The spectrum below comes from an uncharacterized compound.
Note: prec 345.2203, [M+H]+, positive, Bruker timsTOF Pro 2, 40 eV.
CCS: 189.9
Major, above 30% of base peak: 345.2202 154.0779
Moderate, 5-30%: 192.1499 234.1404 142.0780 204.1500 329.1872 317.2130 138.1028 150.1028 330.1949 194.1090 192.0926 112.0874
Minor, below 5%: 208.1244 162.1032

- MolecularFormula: C18H25FN6
- 2D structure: c1(C(C)C)n[nH]c(C2CN(c3ncnc(CC)c3F)CC2C2CC2)n1
